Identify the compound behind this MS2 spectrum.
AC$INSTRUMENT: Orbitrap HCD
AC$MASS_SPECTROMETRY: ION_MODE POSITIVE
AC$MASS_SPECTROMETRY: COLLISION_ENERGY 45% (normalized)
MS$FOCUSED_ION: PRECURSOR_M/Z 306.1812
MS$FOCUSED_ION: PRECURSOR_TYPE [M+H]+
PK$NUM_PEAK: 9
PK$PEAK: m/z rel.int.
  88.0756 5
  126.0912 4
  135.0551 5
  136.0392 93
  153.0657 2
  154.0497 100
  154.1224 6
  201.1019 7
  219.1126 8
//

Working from [M+H]+: M = 306.1812 - 1.0073 = 305.1739 Da.
Q: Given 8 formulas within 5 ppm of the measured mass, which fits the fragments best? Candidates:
C16H23N3O3 -0.1 ppm, 100%
C14H25F2N3S +0.6 ppm, 43%
C10H24N7O2P +3.3 ppm, 14%
Alternative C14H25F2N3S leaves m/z 136.0392 unexplained; C16H23N3O3 annotates it as C7H6NO2+.
On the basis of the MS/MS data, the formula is C16H23N3O3 (-0.1 ppm; 7 rings and double bonds).
Observed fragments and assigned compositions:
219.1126 C12H15N2O2+, loss of morpholine (C4H9NO)
201.1019 C12H13N2O+, loss of C4H11NO2
154.1224 C9H16NO+, loss of C7H8N2O2
136.0392 C7H6NO2+, loss of C9H18N2O
135.0551 C7H7N2O+, loss of C9H17NO2
126.0912 C7H12NO+, loss of C9H12N2O2
88.0756 C4H10NO+, loss of C12H14N2O2
Cleaved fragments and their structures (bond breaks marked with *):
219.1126 *C1(CNC(=O)c2cccn(C)c2=O)CCC1
154.1224 *CC1(N2CCOCC2)CCC1
136.0392 *C(=O)c1cccn(C)c1=O
88.0756 *N1CCOCC1
Confirmed: Cn1cccc(C(=O)NCC2(N3CCOCC3)CCC2)c1=O (C16H23N3O3).
